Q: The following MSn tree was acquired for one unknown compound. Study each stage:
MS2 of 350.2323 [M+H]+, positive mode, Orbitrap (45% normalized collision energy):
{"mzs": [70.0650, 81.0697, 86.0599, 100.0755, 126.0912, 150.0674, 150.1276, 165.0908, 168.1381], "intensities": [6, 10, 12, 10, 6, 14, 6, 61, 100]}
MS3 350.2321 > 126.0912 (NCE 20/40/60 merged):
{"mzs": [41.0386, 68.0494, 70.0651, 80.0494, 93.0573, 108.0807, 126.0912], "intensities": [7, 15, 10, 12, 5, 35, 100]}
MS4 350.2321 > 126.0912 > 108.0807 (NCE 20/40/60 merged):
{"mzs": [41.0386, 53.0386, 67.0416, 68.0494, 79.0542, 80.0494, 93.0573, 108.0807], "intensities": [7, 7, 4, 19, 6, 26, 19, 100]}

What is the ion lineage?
C20H32NO4+ -(C13H20O3)-> C7H12NO+ -(H2O)-> C7H10N+
1. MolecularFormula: C20H31NO4
2. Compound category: Benzenoids > Phenols > Tyrosols and derivatives
3. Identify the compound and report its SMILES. COc1ccc(CCOC2CCCCC2N2CCC(O)C2)cc1OC
4. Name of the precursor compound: Vernakalant
